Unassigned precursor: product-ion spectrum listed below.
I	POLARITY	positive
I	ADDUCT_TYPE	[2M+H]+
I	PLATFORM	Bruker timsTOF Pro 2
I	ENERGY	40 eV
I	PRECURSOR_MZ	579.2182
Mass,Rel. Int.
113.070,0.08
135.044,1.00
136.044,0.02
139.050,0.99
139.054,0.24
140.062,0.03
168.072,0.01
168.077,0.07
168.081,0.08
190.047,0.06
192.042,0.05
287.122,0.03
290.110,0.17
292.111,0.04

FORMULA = C14H15N3O4
SMILES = Cc1cc(CNC(=O)NCc2ccc3c(c2)OCO3)on1
